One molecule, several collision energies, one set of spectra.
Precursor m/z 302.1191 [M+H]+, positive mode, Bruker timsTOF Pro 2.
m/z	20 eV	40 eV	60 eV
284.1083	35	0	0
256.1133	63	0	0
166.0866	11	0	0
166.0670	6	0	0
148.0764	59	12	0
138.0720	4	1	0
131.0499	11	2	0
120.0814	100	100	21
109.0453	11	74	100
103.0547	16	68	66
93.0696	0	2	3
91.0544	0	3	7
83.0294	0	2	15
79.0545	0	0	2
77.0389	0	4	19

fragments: 284.1083 C17H15FNO2+; 256.1133 C16H15FNO+; 166.0866 C9H12NO2+; 109.0453 C7H6F+; 103.0547 C8H7+; 77.0389 C6H5+
formula: C17H16FNO3
smiles: O=C(Cc1ccc(F)cc1)NCC(C(=O)O)c1ccccc1
